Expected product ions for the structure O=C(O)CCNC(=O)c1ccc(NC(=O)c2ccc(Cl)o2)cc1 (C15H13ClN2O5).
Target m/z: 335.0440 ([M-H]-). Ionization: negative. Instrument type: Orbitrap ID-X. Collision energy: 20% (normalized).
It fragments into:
335.0435/1000 C15H12ClN2O5-, 263.0221/582 C12H8ClN2O3-, 233.0561/156 C11H9N2O4-, 220.0164/122 C11H7ClNO2-, 161.0351/40 C8H5N2O2-, 227.0455/36 C12H7N2O3-, 41.9981/35 CNO-, 271.0720/35 C14H11N2O4-, 273.0510/30, 184.0397/27 C11H6NO2-, 255.0768/24 C14H11N2O3-, 235.0275/23 C11H8ClN2O2-, 299.0667/22 C15H11N2O5-
